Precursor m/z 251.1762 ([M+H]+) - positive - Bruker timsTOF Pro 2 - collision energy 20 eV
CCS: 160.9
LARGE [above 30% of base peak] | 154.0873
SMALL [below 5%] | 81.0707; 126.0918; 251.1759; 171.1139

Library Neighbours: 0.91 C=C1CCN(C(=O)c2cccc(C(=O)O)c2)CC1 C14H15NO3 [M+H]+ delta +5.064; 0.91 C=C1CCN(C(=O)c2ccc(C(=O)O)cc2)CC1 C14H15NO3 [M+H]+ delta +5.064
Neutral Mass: 250.1681
Candidate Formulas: C7H22N8S (+0.4 ppm), C11H23FN2O3 (-1.4 ppm), C14H22N2O2 (+3.2 ppm), C12H27O3P (-3.4 ppm), C7H19FN8O (+9.3 ppm); 7 CHNOPSFCl formulas within 10 ppm
Formula: C14H22N2O2
Fragments: 154.0873 C8H12NO2+
Name: N-(cyclohex-2-en-1-yl)-2-(2-oxoazepan-3-yl)acetamide
Smiles: O=C(CC1CCCCNC1=O)NC1C=CCCC1
